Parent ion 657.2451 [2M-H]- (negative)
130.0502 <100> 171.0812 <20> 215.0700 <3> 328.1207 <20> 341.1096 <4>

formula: C18H19NO5
precursor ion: C36H37N2O10-
groups: carboxylic acid, amide, benzene ring, morpholine, furan
smiles: C(CC(=O)N1CCOC(C(=O)O)C1)c1ccc(-c2ccccc2)o1
instrument: Bruker timsTOF Pro 2
collision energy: 60 eV
ccs: 251.3
